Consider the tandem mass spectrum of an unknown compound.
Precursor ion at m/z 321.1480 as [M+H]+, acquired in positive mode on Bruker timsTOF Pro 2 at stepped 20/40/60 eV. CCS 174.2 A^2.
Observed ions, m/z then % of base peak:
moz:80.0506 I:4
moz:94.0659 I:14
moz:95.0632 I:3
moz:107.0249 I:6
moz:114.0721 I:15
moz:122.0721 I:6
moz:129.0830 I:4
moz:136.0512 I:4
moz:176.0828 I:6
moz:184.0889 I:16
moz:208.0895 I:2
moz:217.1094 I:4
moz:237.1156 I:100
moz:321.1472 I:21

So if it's [M+H]+, the molecule itself is 321.1480 - 1.0073 = 320.1407 Da.
Taking C14H17FN6O2 from the 46 candidates at 10 ppm (+3.2 ppm error, RDBE 9).
Assign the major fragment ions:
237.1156 C11H14FN4O+, loss of C3H4N2O
184.0889 C8H11FN3O+, loss of C6H7N3O
129.0830 C6H10FN2+, loss of C8H8N4O2
114.0721 C6H9FN+, loss of C8H9N5O2
Here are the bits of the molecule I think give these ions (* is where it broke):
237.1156 *CN1CC(F)CC1CNC(=O)c1ccnnc1
184.0889 *C1CC(F)CN1Cc1noc(C)n1
129.0830 *CN1CC(F)CC1CN*
114.0721 *CC1CC(F)CN1C*
Record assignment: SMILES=Cc1nc(CN2CC(F)CC2CNC(=O)c2ccnnc2)no1; formula=C14H17FN6O2
